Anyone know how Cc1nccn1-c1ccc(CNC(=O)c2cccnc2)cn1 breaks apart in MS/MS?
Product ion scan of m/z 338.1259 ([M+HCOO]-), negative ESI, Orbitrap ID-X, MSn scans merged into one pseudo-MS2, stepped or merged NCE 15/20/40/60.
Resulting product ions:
SHORT, ≤ 5 %: [41.9984, 78.0349, 132.0329]
MEDIUM, 5–30 %: [213.0779]
TALL, > 30 %: [81.0457, 158.0721, 292.1205]
